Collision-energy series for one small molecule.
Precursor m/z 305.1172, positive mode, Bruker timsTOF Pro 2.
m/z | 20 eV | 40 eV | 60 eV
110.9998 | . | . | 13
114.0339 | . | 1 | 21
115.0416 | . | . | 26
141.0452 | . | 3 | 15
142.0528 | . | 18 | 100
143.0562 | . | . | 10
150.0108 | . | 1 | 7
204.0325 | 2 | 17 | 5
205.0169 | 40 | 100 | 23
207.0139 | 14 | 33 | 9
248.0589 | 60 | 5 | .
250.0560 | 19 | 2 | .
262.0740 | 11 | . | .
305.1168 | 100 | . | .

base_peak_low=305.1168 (C15H18ClN4O+); base_peak_high=142.0528 (C9H6N2+)
adduct: [M+H]+
fragments: 262.0740 C13H13ClN3O+, 248.0589 C12H11ClN3O+, 205.0169 C10H6ClN2O+, 204.0325 C10H7ClN3+, 142.0528 C9H6N2+, 141.0452 C9H5N2+, 110.9998 C6H4Cl+
formula: C15H17ClN4O
smiles: CC1CNCCN1C(=O)c1ccn(-c2ccccc2Cl)n1
